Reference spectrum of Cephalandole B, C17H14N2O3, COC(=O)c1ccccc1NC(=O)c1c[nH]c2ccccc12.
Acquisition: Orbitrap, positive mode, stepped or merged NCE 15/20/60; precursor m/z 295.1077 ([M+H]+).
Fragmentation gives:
strong (>30%): 144.044 [C9H6NO+]
medium (5-30%): 116.050 [C8H6N+]
weak (<5%): 89.039 [C7H5+]
